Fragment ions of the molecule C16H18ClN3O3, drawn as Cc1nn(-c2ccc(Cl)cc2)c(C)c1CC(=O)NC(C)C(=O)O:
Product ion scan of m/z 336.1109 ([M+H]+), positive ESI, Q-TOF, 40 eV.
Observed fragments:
strong: [219.0689 [C12H12ClN2+]]
medium: [290.1063 [C15H17ClN3O+]	265.0754	247.0640 [C13H12ClN2O+]	178.0427]
weak: [336.1122 [C16H19ClN3O3+]	264.0908 [C13H15ClN3O+]	152.0271	143.0739]
